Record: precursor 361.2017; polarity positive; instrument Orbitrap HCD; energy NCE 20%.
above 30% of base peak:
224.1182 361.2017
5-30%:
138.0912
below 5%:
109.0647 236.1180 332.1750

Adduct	[M+H]+
Formula	C22H24N4O
Precursor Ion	C22H25N4O+
Fragments	332.1750 C21H22N3O+; 224.1182 C14H14N3+; 138.0912 C8H12NO+
Groups	amide, secondary amine, benzene ring, pyridine, piperidine, imidazole
Smiles	Cc1cccn2cc(-c3ccc(NC(=O)C4CC45CCNCC5)cc3)nc12
